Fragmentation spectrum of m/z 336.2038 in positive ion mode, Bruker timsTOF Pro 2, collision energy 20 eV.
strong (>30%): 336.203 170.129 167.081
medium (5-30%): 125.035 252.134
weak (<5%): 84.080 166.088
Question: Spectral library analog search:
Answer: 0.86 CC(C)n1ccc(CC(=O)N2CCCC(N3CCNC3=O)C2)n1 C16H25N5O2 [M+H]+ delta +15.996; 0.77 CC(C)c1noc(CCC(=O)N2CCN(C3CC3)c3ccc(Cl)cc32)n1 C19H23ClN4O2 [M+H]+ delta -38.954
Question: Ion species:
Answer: [M+H]+
Question: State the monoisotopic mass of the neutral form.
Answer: 335.1957
Question: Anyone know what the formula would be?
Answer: C16H25N5O3
Question: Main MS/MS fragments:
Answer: 170.129 C8H16N3O+, 167.081 C8H11N2O2+, 125.035 C5H5N2O2+
Question: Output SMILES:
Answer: CC(C)c1noc(CCC(=O)N2CCCC(N3CCNC3=O)C2)n1
